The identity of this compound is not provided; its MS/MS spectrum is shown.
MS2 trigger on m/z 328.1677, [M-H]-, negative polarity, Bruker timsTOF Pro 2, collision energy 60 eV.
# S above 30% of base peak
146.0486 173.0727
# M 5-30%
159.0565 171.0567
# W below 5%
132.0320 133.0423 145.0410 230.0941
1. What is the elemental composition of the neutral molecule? C18H23N3O3
2. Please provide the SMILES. c1(CCCC(=O)N2CC(C3CCOC3)C2)ccc2[nH]c(=O)[nH]c2c1
3. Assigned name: 5-{4-oxo-4-[3-(oxolan-3-yl)azetidin-1-yl]butyl}-2,3-dihydro-1H-1,3-benzodiazol-2-one
